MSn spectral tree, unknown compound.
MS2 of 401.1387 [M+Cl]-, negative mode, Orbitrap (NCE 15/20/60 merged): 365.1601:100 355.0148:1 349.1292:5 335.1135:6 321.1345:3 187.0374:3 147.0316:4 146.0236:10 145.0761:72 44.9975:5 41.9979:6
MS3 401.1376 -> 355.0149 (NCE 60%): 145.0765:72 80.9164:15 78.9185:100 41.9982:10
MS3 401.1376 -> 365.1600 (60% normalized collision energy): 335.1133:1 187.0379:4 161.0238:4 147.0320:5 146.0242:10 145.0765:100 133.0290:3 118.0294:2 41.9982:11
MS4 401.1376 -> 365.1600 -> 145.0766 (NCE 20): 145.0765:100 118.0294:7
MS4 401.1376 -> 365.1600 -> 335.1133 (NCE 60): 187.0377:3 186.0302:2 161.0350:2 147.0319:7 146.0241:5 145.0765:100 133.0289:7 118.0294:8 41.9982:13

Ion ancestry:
C20H22ClN4O3- -(H16NO)-> C20H6ClN3O2-
C20H22ClN4O3- -(ClH)-> C20H21N4O3- -(C2H6)-> C18H15N4O3-
1. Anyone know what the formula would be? C20H22N4O3
2. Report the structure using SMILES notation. COc1ccc(Cc2n[nH]c(Nc3cc(C)cc(C)c3)nc2=O)cc1OC
